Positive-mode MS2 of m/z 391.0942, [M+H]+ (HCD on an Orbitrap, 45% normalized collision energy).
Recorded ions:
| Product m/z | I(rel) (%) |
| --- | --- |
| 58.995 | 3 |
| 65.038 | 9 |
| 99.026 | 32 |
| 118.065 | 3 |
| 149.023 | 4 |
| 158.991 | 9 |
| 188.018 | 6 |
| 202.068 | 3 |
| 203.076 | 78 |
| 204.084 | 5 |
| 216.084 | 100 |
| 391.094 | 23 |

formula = C19H19FN2O2S2
groups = sulfonamide, benzene ring, thiazole, aryl fluoride
smiles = c1ccc(S(=O)(=O)NCCc2sc(-c3cccc(C)c3)nc2C)c(F)c1
